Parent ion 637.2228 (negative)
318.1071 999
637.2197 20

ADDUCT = [2M-H]-
FORMULA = C13H16F3N3O3
INSTRUMENT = Bruker timsTOF Pro 2
COLLISION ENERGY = 20 eV
CCS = 232.2
